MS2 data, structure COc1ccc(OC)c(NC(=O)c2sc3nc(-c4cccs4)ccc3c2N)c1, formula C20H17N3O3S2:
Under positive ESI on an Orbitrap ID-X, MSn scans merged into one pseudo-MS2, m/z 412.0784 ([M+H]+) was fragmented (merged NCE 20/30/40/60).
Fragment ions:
weak [<5%]: 44.9793, 89.0384 [C7H5+], 116.0493, 121.0395, 143.0602, 149.0292, 155.0602, 172.0215, 176.9827, 198.0245, 228.9888 [C11H5N2S2+], 270.0621. medium [5-30%]: 160.0214, 187.0323, 412.0784 [C20H18N3O3S2+]. strong [>30%]: 203.9935, 231.0045 [C11H7N2S2+], 258.9993 [C12H7N2OS2+].
